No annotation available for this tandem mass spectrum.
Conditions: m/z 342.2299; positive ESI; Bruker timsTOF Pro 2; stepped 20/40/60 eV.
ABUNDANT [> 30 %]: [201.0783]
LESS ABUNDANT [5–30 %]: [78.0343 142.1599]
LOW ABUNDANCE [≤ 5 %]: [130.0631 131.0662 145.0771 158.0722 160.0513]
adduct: [M+H]+
formula: C19H27N5O
smiles: Cc1cc(NC(=O)N(C)CCC2CCCCC2)n(-c2ccccn2)n1
